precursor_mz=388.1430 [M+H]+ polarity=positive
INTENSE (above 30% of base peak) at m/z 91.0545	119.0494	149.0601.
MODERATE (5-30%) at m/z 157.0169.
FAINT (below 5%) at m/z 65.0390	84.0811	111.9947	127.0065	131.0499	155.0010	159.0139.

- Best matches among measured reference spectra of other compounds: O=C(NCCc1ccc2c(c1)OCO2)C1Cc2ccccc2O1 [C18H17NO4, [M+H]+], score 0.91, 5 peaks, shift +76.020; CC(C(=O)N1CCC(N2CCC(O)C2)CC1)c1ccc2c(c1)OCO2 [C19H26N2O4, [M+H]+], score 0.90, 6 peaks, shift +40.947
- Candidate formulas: C20H22ClN3O3 (+1.9 ppm), C10H20ClF2N9O3 (+3.0 ppm), C10H20ClF6N7 (-4.0 ppm), C14H23ClN7O2P (+4.6 ppm); 110 CHNOPSFCl formulas within 10 ppm
- Provide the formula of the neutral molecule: C20H22ClN3O3
- Which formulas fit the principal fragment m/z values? 157.0169 C6H6ClN2O+, 149.0601 C9H9O2+, 119.0494 C8H7O+, 91.0545 C7H7+, 84.0811 C5H10N+
- What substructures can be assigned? amide, benzene ring, pyridine, piperidine, aryl chloride
- Proposed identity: N-[1-(1,3-dioxaindan-5-yl)ethyl]-3-chloro-5-(piperidine-1-carbonyl)pyridin-2-amine
- Molecular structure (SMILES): CC(Nc1ncc(C(=O)N2CCCCC2)cc1Cl)c1ccc2c(c1)OCO2
- Which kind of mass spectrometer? Bruker timsTOF Pro 2
- Collision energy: 60 eV
- CCS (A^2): 197.2
